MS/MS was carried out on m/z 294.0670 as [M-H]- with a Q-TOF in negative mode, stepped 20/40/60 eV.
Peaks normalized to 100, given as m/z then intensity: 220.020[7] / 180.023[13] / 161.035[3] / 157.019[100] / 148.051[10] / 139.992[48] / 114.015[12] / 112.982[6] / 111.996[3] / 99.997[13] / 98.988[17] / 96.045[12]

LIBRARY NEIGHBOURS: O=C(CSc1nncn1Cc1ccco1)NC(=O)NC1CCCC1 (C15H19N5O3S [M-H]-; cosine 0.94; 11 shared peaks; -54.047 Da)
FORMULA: C11H13N5O3S
FRAGMENTS: 157.019 C4H5N4OS-; 139.992 C4H2N3OS-; 99.997 C2H2N3S-
GROUPS: amide; imide; urea; thioether; furan
SMILES: CNC(=O)NC(=O)CSc1nncn1Cc1ccco1
NAME: 1-[2-({4-[(furan-2-yl)methyl]-4H-1,2,4-triazol-3-yl}sulfanyl)acetyl]-3-methylurea
